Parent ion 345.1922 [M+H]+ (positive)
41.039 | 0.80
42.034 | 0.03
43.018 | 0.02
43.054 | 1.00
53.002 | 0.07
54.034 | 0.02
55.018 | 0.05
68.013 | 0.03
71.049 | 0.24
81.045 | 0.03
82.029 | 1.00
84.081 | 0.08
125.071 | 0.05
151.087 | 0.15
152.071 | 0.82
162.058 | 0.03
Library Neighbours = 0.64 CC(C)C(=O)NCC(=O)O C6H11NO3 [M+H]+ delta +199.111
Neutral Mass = 344.1848
Formula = C18H24N4O3
Smiles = COc1ccnc(N2CCN(C(=O)c3c(C)noc3C(C)C)CC2)c1
Instrument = Orbitrap ID-X
Collision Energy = 60% (normalized)
